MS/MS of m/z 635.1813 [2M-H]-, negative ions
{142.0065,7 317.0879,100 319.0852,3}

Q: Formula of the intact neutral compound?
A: C14H17ClF2N2O2
Q: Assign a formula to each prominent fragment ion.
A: 142.0065 C6H5ClNO-
Q: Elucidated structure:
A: O=C(Nc1cccc(Cl)c1O)C1CCN(CC(F)F)CC1
Q: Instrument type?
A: Bruker timsTOF Pro 2
Q: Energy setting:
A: 40 eV
Q: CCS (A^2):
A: 237.9
